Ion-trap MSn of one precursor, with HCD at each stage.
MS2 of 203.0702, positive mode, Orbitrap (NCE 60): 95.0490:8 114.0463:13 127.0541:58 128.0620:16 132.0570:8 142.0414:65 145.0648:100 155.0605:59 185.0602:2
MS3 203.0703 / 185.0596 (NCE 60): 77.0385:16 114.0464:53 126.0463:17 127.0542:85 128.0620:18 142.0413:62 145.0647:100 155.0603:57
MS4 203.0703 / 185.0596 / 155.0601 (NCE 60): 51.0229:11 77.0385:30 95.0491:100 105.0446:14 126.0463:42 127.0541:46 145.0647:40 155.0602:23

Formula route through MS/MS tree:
C12H11O3+, minus H2O gives C12H9O2+
Adduct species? [M+H]+
What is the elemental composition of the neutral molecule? C12H10O3
What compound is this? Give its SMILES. COc1cc2ccccc2cc1C(=O)O
What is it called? 3-Methoxy-2-naphthoic acid
